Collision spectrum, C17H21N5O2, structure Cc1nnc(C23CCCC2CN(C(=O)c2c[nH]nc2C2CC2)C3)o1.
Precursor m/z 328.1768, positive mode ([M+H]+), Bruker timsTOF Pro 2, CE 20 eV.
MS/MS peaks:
+++ [> 30 %]	194.129 [C10H16N3O+], 135.056 [C7H7N2O+], 328.177 [C17H22N5O2+]
++ [5–30 %]	220.109 [C11H14N3O2+]
+ [≤ 5 %]	107.062 [C6H7N2+]
CCS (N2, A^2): 177.1
